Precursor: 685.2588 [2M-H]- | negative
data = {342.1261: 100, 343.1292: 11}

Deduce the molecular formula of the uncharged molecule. C18H18FN3O3. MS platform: Bruker timsTOF Pro 2. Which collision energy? 20 eV. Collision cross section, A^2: 260.0.
